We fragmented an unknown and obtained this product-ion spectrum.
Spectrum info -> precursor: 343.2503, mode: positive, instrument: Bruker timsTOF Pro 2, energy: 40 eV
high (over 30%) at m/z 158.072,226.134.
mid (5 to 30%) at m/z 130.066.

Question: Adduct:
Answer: [M+H]+
Question: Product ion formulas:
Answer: 226.134 C14H16N3+; 158.072 C9H8N3+; 130.066 C9H8N+
Question: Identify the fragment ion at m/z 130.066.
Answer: C9H8N+
Question: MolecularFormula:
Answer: C20H30N4O
Question: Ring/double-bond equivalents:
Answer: 8
Question: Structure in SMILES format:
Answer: CC(C)C(CCO)NCc1cn(C2CCCC2)nc1-c1ccccn1
